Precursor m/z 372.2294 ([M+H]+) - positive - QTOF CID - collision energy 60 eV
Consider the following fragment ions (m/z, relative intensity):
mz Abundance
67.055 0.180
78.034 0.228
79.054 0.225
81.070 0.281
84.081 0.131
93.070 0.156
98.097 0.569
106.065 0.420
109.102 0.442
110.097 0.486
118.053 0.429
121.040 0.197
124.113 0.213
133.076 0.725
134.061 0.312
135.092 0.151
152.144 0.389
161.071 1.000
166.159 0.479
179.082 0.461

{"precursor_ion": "C21H30N3O3+", "formula": "C21H29N3O3", "rdbe": "9", "smiles": "CC1CCN(C(=O)COC(=O)c2ccc(NC3CC3)nc2)C2CCCCC12", "name": "2-(4-methyl-decahydroquinolin-1-yl)-2-oxoethyl 6-(cyclopropylamino)pyridine-3-carboxylate"}
